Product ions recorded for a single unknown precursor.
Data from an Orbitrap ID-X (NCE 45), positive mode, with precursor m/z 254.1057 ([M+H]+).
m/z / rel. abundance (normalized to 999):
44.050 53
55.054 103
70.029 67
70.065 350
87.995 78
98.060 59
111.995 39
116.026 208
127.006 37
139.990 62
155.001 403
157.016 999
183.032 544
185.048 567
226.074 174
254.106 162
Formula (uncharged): C12H16ClN3O
Identify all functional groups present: amide; aniline nitrogen; pyridine; pyrrolidine; aryl chloride
Tentative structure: CCNc1ncc(C(=O)N2CCCC2)cc1Cl
